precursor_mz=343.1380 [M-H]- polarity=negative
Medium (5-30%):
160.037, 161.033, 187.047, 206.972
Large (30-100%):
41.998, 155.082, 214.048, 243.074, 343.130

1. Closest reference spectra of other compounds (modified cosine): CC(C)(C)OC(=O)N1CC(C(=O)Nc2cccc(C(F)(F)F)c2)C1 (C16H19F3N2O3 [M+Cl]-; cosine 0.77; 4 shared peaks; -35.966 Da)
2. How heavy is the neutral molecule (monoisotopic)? 344.1460
3. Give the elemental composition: C15H19F3N4O2
4. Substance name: N-(2-Methylpropyl)-3-oxo-4-[2-(trifluoromethyl)pyridin-4-yl]piperazine-1-carboxamide
5. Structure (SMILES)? CC(C)CNC(=O)N1CCN(c2ccnc(C(F)(F)F)c2)C(=O)C1
6. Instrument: Orbitrap ID-X
7. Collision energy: merged NCE 20/30/60
